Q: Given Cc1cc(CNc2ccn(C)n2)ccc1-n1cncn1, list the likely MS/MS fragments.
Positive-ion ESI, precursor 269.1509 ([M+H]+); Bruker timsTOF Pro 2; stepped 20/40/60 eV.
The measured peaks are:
over 30% | 91.0547 [C7H7+], 110.0717 [C5H8N3+], 117.0579 [C8H7N+], 118.0655 [C8H8N+], 145.0766, 172.0875 [C10H10N3+], 269.1514 [C14H17N6+]
5 to 30% | 116.0501 [C8H6N+], 131.0611, 160.0874 [C9H10N3+]
up to 5% | 65.0387, 89.0385 [C7H5+]
Ion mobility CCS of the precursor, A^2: 162.9
